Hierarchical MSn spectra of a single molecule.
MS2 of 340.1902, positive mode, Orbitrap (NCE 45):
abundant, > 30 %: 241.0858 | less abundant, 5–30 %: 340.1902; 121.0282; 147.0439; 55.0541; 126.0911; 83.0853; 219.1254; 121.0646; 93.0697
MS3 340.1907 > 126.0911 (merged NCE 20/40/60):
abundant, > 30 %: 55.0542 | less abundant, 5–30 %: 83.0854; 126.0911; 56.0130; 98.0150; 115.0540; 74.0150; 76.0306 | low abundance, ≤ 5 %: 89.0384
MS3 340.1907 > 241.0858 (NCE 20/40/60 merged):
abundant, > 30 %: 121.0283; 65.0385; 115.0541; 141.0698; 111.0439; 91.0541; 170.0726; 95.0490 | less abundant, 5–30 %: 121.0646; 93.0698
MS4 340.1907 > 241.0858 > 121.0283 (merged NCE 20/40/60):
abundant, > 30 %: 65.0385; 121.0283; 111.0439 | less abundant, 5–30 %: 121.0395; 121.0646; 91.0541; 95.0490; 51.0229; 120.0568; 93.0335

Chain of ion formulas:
C21H26NO3+ -(C14H14O2)-> C7H12NO+
C21H26NO3+ -(C6H13N)-> C15H13O3+ -(C8H8O)-> C7H5O2+
{"adduct": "[M+H]+", "formula": "C21H25NO3", "smiles": "CC1CCN(C(=O)c2cccc(OCCOc3ccccc3)c2)CC1"}
